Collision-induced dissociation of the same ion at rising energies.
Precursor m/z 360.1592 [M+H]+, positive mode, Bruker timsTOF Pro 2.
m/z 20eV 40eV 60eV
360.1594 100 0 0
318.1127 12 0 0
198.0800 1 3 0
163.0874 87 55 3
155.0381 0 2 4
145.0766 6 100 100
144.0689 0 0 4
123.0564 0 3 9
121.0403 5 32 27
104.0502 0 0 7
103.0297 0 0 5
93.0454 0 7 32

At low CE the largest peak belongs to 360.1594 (C18H23ClN5O+); by high CE, 145.0766 (C9H9N2+) is largest.
{"formula": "C18H22ClN5O", "smiles": "CC(C)Nc1ncccc1C(=O)N1CCN(c2ccc(Cl)cn2)CC1"}
